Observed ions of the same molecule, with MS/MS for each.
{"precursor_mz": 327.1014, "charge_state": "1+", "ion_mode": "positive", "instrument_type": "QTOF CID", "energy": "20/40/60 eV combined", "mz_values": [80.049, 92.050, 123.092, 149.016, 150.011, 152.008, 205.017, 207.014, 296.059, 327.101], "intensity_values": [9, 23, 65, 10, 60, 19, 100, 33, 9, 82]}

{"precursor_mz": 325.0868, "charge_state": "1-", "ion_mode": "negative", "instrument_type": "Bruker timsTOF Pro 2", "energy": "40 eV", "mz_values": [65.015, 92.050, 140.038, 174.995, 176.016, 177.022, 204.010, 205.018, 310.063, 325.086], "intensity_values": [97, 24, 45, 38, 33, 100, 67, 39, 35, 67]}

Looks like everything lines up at 326.0941 from 327.1014 as [M+H]+; 326.0941 from 325.0868 as [M-H]- neutral.
Q: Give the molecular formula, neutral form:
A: C17H15ClN4O
Q: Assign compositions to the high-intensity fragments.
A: from the [M-H]- precursor, 310.063 C16H11ClN4O-; 205.018 C10H6ClN2O-; 204.010 C10H5ClN2O-; 140.038 C9H4N2-; 65.015 C3HN2-
Q: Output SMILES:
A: CN(Cc1ccccn1)C(=O)c1cc(-c2ccc(Cl)cc2)n[nH]1
